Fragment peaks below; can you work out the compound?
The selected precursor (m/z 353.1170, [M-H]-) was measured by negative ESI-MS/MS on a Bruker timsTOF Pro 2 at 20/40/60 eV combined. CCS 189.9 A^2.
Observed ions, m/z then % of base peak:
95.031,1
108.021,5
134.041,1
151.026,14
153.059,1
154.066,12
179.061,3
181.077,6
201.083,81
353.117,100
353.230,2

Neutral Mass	354.1241
Formula	C17H15FN6O2
Groups	amide, benzene ring, pyrazole, aryl fluoride
Smiles	NC(=O)c1cc(NC(=O)c2nn(-c3ccccc3F)c3c2CCC3)[nH]n1
